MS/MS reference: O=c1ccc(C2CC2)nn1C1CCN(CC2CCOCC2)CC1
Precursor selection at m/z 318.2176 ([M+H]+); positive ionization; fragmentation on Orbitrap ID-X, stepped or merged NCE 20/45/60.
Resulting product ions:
43.0178 3
67.0540 14
69.0696 9
79.0539 4
81.0696 3
97.0645 44
98.0961 4
99.0802 14
137.0707 2
182.1539 37
203.1179 7
318.2177 100
